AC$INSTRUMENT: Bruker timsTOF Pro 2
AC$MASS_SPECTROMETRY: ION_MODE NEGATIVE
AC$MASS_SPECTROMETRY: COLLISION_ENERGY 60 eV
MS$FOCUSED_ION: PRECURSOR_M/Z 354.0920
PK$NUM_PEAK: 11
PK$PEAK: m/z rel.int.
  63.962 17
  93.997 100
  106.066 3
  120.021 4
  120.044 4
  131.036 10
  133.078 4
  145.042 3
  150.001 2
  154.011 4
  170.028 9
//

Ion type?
[M-H]-
What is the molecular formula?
C18H17N3O3S
Structure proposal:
CNS(=O)(=O)c1cccc(CNC(=O)c2ccc3ccccc3n2)c1
